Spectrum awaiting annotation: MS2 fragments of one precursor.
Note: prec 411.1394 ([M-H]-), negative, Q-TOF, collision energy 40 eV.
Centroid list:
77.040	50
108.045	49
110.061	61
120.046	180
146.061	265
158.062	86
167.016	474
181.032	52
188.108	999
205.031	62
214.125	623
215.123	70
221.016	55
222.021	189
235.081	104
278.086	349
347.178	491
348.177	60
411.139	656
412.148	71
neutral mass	412.1457
neutral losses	O2S (sulfur dioxide) to 347.178
formula	C22H24N2O4S
groups	amide; benzene ring; piperidine
smiles	O=C(NCc1ccc2c(c1)CCS2(=O)=O)C1CCCN(C(=O)c2ccccc2)C1
name	1-benzoyl-N-[(1,1-dioxo-2,3-dihydro-1lambda6-benzothiophen-5-yl)methyl]piperidine-3-carboxamide
